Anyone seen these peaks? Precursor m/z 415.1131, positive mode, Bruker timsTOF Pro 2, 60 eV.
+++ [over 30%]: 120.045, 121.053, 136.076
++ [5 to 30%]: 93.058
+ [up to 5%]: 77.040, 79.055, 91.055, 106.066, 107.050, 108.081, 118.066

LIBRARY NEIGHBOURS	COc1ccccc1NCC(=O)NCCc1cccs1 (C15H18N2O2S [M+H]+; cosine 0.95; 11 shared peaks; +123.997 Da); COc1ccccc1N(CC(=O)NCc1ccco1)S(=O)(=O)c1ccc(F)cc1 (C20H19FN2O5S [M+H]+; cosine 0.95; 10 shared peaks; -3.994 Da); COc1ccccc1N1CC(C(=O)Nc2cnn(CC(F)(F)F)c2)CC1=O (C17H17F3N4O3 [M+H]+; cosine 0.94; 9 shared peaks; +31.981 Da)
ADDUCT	[M+H]+
CANDIDATE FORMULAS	C18H20F2N2O5S (-0.7 ppm), C21H19FN2O4S (+2.1 ppm), C14H28ClN4O2PS2 (-5.2 ppm), C10H25ClFN4O8P (-5.9 ppm), C13H26ClF2O8P (+8.8 ppm); 235 CHNOPSFCl formulas within 10 ppm
FORMULA	C21H19FN2O4S
SMILES	O=S(=O)(c1ccc(F)cc1)N(CC(=O)Nc1ccccc1)c1ccccc1OC
NAME	2-[N-(2-methoxyphenyl)-4-fluorobenzenesulfonamido]-N-phenylacetamide
